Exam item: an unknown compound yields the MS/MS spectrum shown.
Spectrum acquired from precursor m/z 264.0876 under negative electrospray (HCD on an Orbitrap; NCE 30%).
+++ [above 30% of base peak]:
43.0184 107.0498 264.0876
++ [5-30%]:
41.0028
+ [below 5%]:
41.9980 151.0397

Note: [M-H]- assumed; M = 264.0876 + 1.0073 = 265.0949 Da.
Q: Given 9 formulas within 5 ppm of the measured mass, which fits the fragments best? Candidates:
C11H17F2NO2S +0.3 ppm, 100%
C13H15NO5 -0.6 ppm, 100%
C7H16N5O4P +3.3 ppm, 100%
Rather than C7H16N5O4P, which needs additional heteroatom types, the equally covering C13H15NO5 is selected (-0.6 ppm, RDBE 7).
Top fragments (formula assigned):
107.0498 C7H7O-, loss of C6H7NO4
43.0184 C2H3O-, loss of C11H11NO4
41.0028 C2HO-, loss of C11H13NO4
Cleaved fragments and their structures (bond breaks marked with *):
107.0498 *OCc1ccccc1
What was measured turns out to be c1cccc(COC(=O)N2CCOC(C(=O)O)C2)c1, i.e. C13H15NO5.
